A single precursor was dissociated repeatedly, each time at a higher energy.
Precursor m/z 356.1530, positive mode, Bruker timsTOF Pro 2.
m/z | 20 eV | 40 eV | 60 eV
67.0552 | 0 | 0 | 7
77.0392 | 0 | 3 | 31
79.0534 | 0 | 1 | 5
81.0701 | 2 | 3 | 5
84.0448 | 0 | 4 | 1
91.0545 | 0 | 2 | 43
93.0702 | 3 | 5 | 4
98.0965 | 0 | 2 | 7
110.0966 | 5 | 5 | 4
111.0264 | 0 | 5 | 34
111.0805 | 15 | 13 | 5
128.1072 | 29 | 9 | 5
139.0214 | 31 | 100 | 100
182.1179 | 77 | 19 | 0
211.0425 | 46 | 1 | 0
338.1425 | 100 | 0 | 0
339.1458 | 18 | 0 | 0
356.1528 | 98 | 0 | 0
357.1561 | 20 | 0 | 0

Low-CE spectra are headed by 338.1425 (C17H24NO4S+); high-CE spectra are headed by 139.0214 (C7H7OS+).
Q: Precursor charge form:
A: [M+H]+
Q: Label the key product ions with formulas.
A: 338.1425 C17H24NO4S+; 211.0425 C10H11O3S+; 182.1179 C10H16NO2+; 139.0214 C7H7OS+; 128.1072 C7H14NO+; 111.0805 C7H11O+; 111.0264 C6H7S+; 91.0545 C7H7+
Q: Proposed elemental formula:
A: C17H25NO5S
Q: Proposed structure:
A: Cc1ccc(S(=O)(=O)CCC(=O)NCC2(CO)CCOCC2)cc1
Q: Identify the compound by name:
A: N-{[4-(hydroxymethyl)oxan-4-yl]methyl}-3-(4-methylbenzenesulfonyl)propanamide
